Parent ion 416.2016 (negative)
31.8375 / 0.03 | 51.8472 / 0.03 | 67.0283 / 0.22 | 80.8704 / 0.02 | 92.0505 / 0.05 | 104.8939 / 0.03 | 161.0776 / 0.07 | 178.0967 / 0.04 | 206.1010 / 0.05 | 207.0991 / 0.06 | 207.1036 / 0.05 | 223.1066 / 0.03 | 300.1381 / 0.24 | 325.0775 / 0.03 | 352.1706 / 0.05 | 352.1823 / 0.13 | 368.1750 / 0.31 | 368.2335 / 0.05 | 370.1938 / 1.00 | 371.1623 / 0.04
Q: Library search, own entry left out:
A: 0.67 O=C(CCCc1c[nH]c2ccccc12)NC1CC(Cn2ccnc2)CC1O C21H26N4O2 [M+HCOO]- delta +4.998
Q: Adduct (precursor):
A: [M+HCOO]-
Q: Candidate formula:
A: C21H26FN3O2
Q: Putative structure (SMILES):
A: Cc1cc(CC2(C(=O)NC3CC(Cn4ccnc4)CC3O)CC2)ccc1F
Q: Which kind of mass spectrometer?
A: Bruker timsTOF Pro 2
Q: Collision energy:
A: 40 eV
Q: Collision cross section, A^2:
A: 282.5
